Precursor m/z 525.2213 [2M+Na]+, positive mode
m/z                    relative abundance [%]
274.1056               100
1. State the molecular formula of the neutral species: C13H17NO4
2. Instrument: Bruker timsTOF Pro 2
3. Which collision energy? 20 eV
4. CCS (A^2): 224.4
